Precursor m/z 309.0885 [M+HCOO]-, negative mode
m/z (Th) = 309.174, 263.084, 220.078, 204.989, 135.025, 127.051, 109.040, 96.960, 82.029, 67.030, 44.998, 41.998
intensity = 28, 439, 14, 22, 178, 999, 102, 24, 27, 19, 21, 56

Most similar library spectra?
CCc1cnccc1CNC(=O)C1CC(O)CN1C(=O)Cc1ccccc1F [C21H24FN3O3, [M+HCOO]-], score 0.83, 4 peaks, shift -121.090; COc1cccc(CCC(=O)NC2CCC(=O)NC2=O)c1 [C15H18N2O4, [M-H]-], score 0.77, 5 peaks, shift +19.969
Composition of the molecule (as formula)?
C13H13FN2O3
Is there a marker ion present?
41.998 = cyanate
Canonical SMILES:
O=C1CCC(NC(=O)Cc2ccc(F)cc2)C(=O)N1
Instrument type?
Orbitrap ID-X
Collision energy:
merged NCE 20/30/60
